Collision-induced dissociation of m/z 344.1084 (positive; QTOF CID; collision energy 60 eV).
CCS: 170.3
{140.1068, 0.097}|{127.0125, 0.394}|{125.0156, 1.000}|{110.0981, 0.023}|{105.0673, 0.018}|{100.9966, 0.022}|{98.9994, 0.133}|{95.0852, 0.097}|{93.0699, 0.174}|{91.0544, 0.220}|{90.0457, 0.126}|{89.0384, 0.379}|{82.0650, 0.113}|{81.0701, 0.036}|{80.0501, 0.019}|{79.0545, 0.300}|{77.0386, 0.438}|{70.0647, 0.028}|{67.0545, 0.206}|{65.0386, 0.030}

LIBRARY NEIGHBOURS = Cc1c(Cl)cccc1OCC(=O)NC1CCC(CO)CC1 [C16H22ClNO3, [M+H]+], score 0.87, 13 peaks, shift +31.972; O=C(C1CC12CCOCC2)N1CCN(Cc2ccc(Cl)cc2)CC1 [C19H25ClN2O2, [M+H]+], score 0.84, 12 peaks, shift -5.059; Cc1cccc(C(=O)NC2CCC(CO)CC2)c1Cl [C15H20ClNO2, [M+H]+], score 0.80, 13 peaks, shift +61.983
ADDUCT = [M+H]+
FORMULA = C16H22ClNO3S
FRAGMENTS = 125.0156 C7H6Cl+; 91.0544 C7H7+; 89.0384 C7H5+; 79.0545 C6H7+; 77.0386 C6H5+
RDBE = 6
SMILES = Cc1ccc(Cl)cc1S(=O)(=O)NCC1CCOC2(CCC2)C1
NAME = 5-chloro-2-methyl-N-({5-oxaspiro[3.5]nonan-8-yl}methyl)benzene-1-sulfonamide
